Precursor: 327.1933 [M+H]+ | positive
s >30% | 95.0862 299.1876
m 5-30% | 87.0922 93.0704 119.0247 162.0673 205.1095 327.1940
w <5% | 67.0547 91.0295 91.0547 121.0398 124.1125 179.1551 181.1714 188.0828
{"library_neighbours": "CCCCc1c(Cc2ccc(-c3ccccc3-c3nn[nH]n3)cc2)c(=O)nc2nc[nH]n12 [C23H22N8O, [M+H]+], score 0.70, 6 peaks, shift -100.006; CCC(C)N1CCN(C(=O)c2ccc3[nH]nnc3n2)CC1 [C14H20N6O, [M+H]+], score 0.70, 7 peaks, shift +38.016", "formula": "C17H22N6O", "name": "1-{bicyclo[2.2.1]heptan-2-yl}-4-{[1,2,3,4]tetrazolo[1,5-a]pyridine-6-carbonyl}piperazine", "smiles": "O=C(c1ccc2nnnn2c1)N1CCN(C2CC3CCC2C3)CC1", "instrument": "Bruker timsTOF Pro 2", "collision_energy": "20/40/60 eV combined", "ccs": "184.7"}
